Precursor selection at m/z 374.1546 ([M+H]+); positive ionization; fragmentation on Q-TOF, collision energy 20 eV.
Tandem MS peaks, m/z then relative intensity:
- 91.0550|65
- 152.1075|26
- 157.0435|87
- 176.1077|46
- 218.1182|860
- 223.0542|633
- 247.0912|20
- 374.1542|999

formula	C19H23N3O3S
smiles	O=C(CC1CN(Cc2ccccc2)CCO1)Nc1nc2c(s1)COCC2
